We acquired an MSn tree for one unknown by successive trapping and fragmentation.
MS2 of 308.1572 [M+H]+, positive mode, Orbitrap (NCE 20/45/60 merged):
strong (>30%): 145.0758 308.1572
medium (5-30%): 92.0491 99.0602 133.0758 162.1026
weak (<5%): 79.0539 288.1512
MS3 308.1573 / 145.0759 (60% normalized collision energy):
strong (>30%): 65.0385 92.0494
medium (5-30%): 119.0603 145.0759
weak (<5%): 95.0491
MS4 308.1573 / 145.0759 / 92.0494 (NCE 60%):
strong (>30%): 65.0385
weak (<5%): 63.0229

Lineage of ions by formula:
C16H20F2N3O+, minus C7H11F2NO gives C9H9N2+, minus C3H3N gives C6H6N+
Give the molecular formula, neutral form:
C16H19F2N3O
What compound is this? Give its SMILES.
c1(CCNC(=O)C2CCCC(F)(F)C2)nc2ccccc2[nH]1
